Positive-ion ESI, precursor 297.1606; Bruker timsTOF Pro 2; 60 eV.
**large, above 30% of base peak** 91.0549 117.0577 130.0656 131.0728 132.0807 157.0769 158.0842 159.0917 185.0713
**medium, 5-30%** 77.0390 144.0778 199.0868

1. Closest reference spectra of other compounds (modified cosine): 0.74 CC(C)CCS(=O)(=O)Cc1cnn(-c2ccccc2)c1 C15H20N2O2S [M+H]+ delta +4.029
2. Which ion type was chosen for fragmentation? [M+H]+
3. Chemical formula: C18H20N2O2
4. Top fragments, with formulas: 185.0713 C11H9N2O+; 159.0917 C10H11N2+; 158.0842 C10H10N2+; 157.0769 C10H9N2+; 130.0656 C9H8N+
5. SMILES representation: Cc1nc2ccccc2cc1NC(=O)C1(C)CC2CCC1O2
6. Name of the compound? 2-methyl-N-(2-methylquinolin-3-yl)-7-oxabicyclo[2.2.1]heptane-2-carboxamide
